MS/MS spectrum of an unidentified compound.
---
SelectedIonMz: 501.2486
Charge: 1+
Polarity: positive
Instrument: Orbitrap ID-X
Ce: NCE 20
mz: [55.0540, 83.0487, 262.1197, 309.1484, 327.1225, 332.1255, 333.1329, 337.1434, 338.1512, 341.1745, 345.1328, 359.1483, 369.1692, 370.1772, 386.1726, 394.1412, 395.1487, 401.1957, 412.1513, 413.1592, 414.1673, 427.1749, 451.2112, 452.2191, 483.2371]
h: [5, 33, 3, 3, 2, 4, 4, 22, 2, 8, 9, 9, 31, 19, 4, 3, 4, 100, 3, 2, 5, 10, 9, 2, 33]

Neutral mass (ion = [M+H]+): 501.2486 - 1.0073 = 500.2413 Da.
116 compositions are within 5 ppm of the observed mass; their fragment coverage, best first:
C28H36O8 +0.6 ppm, 95%
C15H37N10O5PS +1.3 ppm, 91%
C16H37ClN10O4S +0.9 ppm, 89%
C19H38FN4O8P +0.4 ppm, 84%
C18H34F2N6O8 +1.4 ppm, 84%
Looks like C28H36O8 is the answer: fragments fit, +0.6 ppm, RDBE 11.
Reading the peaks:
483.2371 C28H35O7+, loss of water (H2O)
451.2112 C27H31O6+, loss of CH6O2
427.1749 C24H27O7+, loss of C4H10O
401.1957 C23H29O6+, loss of C5H8O2
370.1772 C22H26O5+, loss of C6H11O3
369.1692 C22H25O5+, loss of C6H12O3
359.1483 C20H23O6+, loss of C8H14O2
337.1434 C21H21O4+, loss of C7H16O4
83.0487 C5H7O+, loss of C23H30O7
Annotation: CC=C(C)C(=O)Oc1c(OC)c(OC)cc2c1-c1c(cc(OC)c(OC)c1OC)CC(C)(O)C(C)C2, C28H36O8
What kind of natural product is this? Shikimates and Phenylpropanoids / Lignans
Taxa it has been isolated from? Schisandra chinensis
